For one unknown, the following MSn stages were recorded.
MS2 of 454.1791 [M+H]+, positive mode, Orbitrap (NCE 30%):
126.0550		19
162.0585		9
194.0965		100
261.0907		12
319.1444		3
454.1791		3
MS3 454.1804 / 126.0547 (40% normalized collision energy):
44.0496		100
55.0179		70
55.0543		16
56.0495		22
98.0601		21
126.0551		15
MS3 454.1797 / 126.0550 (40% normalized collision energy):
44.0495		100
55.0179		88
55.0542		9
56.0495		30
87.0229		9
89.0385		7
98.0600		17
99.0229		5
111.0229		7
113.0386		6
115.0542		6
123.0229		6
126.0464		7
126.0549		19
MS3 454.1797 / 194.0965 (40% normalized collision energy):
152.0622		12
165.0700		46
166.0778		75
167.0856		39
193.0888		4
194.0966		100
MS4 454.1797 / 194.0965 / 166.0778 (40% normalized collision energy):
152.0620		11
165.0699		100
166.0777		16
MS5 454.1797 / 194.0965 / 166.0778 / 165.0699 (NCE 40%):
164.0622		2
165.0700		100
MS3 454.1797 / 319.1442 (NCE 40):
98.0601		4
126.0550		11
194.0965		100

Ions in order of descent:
C24H28N3O4S+, minus C18H20N2O2S gives C6H8NO2+
C24H28N3O4S+, minus C18H20N2O2S gives C6H8NO2+
C24H28N3O4S+, minus C10H16N2O4S gives C14H12N+, minus CH2N gives C13H10+, minus H gives C13H9+
C24H28N3O4S+, minus C4H9NO2S gives C20H19N2O2+
Formula: C24H27N3O4S
Propose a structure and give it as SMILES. O=C(NCCN1CCS(=O)(=O)CC1)C1CC(=O)N(c2ccc3c(c2)Cc2ccccc2-3)C1
